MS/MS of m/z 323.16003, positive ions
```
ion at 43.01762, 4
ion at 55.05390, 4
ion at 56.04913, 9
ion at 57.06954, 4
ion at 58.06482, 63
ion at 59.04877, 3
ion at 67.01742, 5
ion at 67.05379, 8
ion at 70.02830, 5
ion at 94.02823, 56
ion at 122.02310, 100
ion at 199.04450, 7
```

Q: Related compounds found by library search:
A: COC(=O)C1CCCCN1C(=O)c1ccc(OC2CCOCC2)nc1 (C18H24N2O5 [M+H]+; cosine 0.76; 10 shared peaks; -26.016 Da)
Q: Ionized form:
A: [M+H]+
Q: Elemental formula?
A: C16H22N2O5
Q: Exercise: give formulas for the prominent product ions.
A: 122.02310 C6H4NO2+; 94.02823 C5H4NO+; 67.05379 C5H7+; 58.06482 C3H8N+; 56.04913 C3H6N+
Q: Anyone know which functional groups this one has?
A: ester, amide, methoxy, pyridine
Q: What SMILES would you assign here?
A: COC(=O)CCCNC(=O)c1ccnc(OC2CCOCC2)c1
Q: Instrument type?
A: Orbitrap ID-X
Q: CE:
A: NCE 60%
